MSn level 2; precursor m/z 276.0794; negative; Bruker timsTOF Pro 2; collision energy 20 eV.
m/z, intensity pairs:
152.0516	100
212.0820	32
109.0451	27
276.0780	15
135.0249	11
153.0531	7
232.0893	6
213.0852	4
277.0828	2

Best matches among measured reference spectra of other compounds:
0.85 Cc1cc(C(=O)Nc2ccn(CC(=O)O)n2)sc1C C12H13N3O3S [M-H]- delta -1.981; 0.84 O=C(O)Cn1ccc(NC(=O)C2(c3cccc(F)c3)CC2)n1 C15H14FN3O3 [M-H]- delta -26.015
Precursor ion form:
[M-H]-
Exact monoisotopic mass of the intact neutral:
277.0863
Candidate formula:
C13H12FN3O3
Neutral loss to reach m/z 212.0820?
CHFO2
Elucidated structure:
O=C(O)Cn1ccc(NC(=O)Cc2cccc(F)c2)n1
